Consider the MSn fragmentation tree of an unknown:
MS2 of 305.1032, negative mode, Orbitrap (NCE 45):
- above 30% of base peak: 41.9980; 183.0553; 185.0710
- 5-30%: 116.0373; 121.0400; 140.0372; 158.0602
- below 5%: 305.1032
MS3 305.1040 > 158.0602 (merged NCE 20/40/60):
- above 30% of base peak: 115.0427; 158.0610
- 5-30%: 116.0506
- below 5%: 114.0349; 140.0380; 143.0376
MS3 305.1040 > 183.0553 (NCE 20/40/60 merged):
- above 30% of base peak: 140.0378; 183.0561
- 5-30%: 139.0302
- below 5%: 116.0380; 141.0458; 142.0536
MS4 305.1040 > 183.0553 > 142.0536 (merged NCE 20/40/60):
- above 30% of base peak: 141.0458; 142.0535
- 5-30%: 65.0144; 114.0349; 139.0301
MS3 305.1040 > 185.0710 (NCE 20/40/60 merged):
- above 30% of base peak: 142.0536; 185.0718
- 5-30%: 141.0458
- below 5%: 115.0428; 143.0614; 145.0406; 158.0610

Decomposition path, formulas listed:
C17H13N4O2- -(C7H5N3O)-> C10H8NO-
C17H13N4O2- -(C6H6N2O)-> C11H7N2O- -(C2HO)-> C9H6N2-
C17H13N4O2- -(C6H4N2O)-> C11H9N2O-
{"adduct": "[M-H]-", "formula": "C17H14N4O2", "smiles": "CC(=O)c1ccc2[nH]cc(C=NNC(=O)c3ccncc3)c2c1"}
